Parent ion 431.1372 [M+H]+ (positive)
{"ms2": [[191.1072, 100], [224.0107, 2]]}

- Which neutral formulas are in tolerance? C22H23ClN2O5 (+0.9 ppm), C10H26ClF2N6O6P (-2.0 ppm), C12H24ClF5N6OS (-9.7 ppm); 240 CHNOPSFCl formulas within 10 ppm
- Which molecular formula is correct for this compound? C22H23ClN2O5
- Give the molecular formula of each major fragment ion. 191.1072 C12H15O2+
- Product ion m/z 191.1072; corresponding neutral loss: C10H9ClN2O3
- What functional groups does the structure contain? amide, benzene ring, aryl chloride
- Can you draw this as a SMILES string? CCOc1cc2c(cc1CNC(=O)CCn1c(=O)oc3cc(Cl)ccc31)OC(C)C2
- Instrument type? Bruker timsTOF Pro 2
- CE: 20 eV
- Collision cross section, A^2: 278.6
